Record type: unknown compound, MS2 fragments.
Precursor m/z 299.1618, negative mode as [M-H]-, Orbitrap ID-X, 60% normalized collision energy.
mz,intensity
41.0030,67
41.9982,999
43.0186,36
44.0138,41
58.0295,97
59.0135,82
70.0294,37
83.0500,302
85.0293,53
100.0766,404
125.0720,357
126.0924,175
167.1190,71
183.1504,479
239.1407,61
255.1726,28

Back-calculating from [M-H]-, 299.1618 + 1.0073 yields a neutral mass of 300.1691 Da.
How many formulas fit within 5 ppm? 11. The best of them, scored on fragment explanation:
C14H24N2O5 +1.8 ppm, 99%
C11H25FN2O6 -2.0 ppm, 23%
C12H26F2N2O2S +2.6 ppm, 86%
C15H20N6O -2.6 ppm, 93%
C9H25ClN6O3 +4.7 ppm, 22%
Peak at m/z 59.0135: consistent with C2H3O2- from C14H24N2O5, impossible for C15H20N6O.
Highest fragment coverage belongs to C14H24N2O5, which deviates by +1.8 ppm and has RDBE 4.
Fragment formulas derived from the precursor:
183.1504 C10H19N2O-, loss of C4H4O4
167.1190 C9H15N2O-, loss of C5H8O4
126.0924 C7H12NO-, loss of C7H11NO4
125.0720 C6H9N2O-, loss of C8H14O4
100.0766 C5H10NO-, loss of C9H13NO4
83.0500 C5H7O-, loss of C9H16N2O4
59.0135 C2H3O2-, loss of C12H20N2O3; acetate or sugar cross-ring ion
58.0295 C2H4NO-, loss of C12H19NO4
41.9982 CNO-, loss of C13H23NO4; cyanate
Fragment-to-structure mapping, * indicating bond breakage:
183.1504 *CC(C)CC(=O)NC1CCN(*)CC1
167.1190 *C(C)CC(=O)NC1CCN(*)CC1
100.0766 *CC(C)CC(=O)N*
59.0135 *CC(=O)O
Conclusion: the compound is CCOC(=O)N1CCC(NC(=O)CC(C)CC(=O)O)CC1, formula C14H24N2O5.
